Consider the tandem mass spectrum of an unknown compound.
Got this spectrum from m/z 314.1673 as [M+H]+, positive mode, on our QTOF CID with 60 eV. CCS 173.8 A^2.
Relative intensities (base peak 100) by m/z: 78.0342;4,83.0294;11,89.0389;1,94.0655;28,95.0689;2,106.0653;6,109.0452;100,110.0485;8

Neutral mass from [M+H]+: 314.1673 - 1.0073 = 313.1600 Da.
Elemental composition C18H20FN3O (+3.1 ppm, RDBE 10), picked from 27 formulas within 10 ppm.
Fragment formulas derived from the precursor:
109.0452 C7H6F+, loss of C11H15N3O; fluorobenzyl
106.0653 C7H8N+, loss of C11H13FN2O
94.0655 C6H8N+, loss of C12H13FN2O
78.0342 C5H4N+, loss of C13H17FN2O
Cleavage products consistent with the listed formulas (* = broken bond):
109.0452 *Cc1ccc(F)cc1
106.0653 *CCc1ccccn1
94.0655 *Cc1ccccn1
78.0342 *c1ccccn1
With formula C18H20FN3O, the structure that explains the spectrum is O=C(NC1CC1)N(CCc1ccccn1)Cc1ccc(F)cc1.
Isomers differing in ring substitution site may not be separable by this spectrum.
